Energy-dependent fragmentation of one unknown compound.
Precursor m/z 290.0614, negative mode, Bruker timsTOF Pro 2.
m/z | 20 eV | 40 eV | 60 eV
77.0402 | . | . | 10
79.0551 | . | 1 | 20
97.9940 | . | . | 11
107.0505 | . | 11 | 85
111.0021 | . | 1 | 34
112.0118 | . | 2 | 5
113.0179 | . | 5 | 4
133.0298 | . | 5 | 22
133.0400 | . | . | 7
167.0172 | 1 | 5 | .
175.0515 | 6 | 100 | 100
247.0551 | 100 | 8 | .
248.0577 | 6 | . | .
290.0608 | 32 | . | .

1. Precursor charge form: [M-H]-
2. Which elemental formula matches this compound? C13H13N3O3S
3. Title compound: N-[4-(carbamoylmethyl)-1,3-thiazol-2-yl]-2-(furan-2-yl)cyclopropane-1-carboxamide
4. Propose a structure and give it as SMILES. NC(=O)Cc1csc(NC(=O)C2CC2c2ccco2)n1
